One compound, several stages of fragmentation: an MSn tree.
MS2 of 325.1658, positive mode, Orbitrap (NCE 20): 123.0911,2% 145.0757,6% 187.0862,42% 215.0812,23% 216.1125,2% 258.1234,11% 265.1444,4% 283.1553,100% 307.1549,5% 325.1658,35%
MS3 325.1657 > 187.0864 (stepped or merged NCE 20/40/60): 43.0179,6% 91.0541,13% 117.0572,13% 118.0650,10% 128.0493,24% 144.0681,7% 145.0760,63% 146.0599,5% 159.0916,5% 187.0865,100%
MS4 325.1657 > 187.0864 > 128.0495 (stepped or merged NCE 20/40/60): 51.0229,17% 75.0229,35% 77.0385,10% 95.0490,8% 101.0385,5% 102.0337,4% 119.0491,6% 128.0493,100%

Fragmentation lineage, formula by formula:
C18H21N4O2+ -(C7H10N2O)-> C11H11N2O+ -(C2H5NO)-> C9H6N+
Adduct: [M+H]+
Formula: C18H20N4O2
Smiles: CC(=O)Nc1cccc2c1ccn2CC(=O)NCCn1cccc1
Name: 2-[4-(acetylamino)-1H-indol-1-yl]-N-[2-(1H-pyrrol-1-yl)ethyl]acetamide
